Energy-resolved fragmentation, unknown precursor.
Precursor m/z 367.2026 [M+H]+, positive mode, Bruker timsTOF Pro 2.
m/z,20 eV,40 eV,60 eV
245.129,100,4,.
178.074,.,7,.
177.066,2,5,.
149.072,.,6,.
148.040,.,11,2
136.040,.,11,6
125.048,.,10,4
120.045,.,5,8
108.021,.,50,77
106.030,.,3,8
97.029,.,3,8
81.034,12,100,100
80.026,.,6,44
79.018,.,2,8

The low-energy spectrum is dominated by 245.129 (C14H17N2O2+), the high-energy spectrum by 81.034 (C5H5O+).
FRAGMENTS	245.129 C14H17N2O2+, 148.040 C8H6NO2+, 108.021 C6H4O2+, 81.034 C5H5O+, 80.026 C5H4O+
FORMULA	C22H26N2O3
SMILES	Cc1ccc(OCc2ccc(C(=O)N(CCC#N)CC3CCC3)o2)c(C)c1
